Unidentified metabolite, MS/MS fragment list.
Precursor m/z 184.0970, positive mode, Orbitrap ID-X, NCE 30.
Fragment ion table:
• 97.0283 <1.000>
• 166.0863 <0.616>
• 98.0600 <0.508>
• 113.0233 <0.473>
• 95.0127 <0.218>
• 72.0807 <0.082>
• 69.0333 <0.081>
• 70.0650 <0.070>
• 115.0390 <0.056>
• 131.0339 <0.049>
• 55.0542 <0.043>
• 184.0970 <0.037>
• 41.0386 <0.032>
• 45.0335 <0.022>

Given [M+H]+, one obtains M = 184.0970 - 1.0073 = 183.0897 Da.
Formula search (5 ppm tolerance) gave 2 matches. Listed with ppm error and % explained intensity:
C9H13NO3 +1.0 ppm, 98%
C7H15F2NS +2.2 ppm, 23%
The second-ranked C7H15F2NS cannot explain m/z 97.0283, whereas C9H13NO3 assigns it as C5H5O2+.
Best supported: C9H13NO3, mass error +1.0 ppm, RDBE 4.
Proposed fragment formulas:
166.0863 C9H12NO2+, loss of water (H2O)
113.0233 C5H5O3+, loss of pyrrolidine (C4H9N)
98.0600 C5H8NO+, loss of C4H6O2
97.0283 C5H5O2+, loss of C4H9NO
95.0127 C5H3O2+, loss of C4H11NO
72.0807 C4H10N+, loss of C5H4O3
69.0333 C4H5O+, loss of C5H9NO2
Interpreted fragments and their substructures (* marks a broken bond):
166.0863 *C(=O)C1(C(=O)N2CCCC2)CC1
113.0233 *C(=O)C1(C(=O)O)CC1
98.0600 *C(=O)N1CCCC1
97.0283 *C(=O)C1(C(*)=O)CC1
Identified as C(=O)(O)C1(C(=O)N2CCCC2)CC1 (molecular formula C9H13NO3).
